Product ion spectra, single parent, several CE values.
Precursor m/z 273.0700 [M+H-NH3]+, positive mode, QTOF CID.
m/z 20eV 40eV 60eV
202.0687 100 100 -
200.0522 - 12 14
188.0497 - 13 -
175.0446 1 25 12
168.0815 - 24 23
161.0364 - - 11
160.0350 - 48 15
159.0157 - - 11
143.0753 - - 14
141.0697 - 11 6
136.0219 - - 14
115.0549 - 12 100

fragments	202.0687 C12H12NS+, 200.0522 C12H10NS+, 175.0446 C10H9NS+, 160.0350 C10H8S+
formula	C14H15N3O2S
smiles	CC(Nc1cccc(-c2ccsc2)c1)C(=O)NC(N)=O
